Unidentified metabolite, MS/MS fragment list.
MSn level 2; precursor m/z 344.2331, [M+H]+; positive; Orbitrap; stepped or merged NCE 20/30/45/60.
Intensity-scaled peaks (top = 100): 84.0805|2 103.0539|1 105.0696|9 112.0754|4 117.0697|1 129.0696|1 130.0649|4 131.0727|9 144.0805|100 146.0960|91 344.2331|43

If [M+H]+ is correct, the neutral compound is 344.2331 - 1.0073 = 343.2258 Da.
Accurate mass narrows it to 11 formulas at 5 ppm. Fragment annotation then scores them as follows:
C20H29N3O2 -0.4 ppm, 100%
C13H29N9S -2.4 ppm, 51%
C13H26FN9O +4.0 ppm, 53%
Highest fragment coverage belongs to C20H29N3O2, which deviates by -0.4 ppm and has RDBE 8.
Candidate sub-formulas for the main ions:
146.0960 C10H12N+, loss of C10H18N2O2
144.0805 C10H10N+, loss of C10H20N2O2
131.0727 C9H9N+, loss of C11H21N2O2
130.0649 C9H8N+, loss of C11H22N2O2
112.0754 C6H10NO+, loss of C14H20N2O
105.0696 C8H9+, loss of C12H21N3O2
Final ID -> N(C(=O)C1CCN(C(=O)C(C)C)CC1)C1CN(C)Cc2ccccc21 | C20H29N3O2
